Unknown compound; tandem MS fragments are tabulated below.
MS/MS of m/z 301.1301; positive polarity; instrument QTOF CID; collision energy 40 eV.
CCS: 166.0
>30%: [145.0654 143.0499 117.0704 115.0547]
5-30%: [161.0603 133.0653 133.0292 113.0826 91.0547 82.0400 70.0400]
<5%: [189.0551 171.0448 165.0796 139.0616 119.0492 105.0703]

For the [M+H]+ case the neutral comes to 301.1301 - 1.0073 = 300.1228 Da.
Got 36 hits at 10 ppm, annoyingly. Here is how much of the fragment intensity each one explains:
C7H18ClFN8O2 +1.0 ppm, 90%
C15H16N4O3 +1.9 ppm, 100%
C9H17N8O2P +5.4 ppm, 100%
Tied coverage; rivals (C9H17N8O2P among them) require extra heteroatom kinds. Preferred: C15H16N4O3, +1.9 ppm, RDBE 10.
Fragment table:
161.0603 C10H9O2+, loss of C5H8N4O
145.0654 C10H9O+, loss of C5H8N4O2
143.0499 C10H7O+, loss of C5H10N4O2
133.0292 C8H5O2+, loss of C7H12N4O
117.0704 C9H9+, loss of C6H8N4O3
115.0547 C9H7+, loss of C6H10N4O3
82.0400 C3H4N3+, loss of C12H13NO3
Candidate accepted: CN(Cc1nnc[nH]1)C(=O)C1(C)Cc2ccccc2C(=O)O1, C15H16N4O3.
